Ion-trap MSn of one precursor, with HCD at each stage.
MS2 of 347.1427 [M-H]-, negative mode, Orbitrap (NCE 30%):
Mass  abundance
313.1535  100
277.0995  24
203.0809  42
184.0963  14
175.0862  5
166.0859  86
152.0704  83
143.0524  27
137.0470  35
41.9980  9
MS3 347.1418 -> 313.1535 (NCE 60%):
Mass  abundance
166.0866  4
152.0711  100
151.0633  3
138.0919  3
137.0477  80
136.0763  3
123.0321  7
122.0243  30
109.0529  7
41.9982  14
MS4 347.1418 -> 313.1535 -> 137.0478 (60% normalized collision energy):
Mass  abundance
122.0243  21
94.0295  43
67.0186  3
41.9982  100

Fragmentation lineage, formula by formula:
C18H23N2O3S- -(H2S)-> C18H21N2O3- -(C11H14NO)-> C7H7NO2-
formula	C18H24N2O3S
smiles	C1(=O)C(CC)SC(CC)C(=O)N1CC(=O)Nc1cccc(C)c1C
